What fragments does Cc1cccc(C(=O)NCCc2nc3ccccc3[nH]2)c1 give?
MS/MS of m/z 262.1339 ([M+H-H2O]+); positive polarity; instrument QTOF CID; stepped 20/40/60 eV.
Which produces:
(65.0396, 8);(91.0553, 6) (C7H7+);(119.0620, 6) (C7H7N2+);(145.0767, 100) (C9H9N2+);(262.1358, 3) (C17H16N3+)
CCS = 161.7
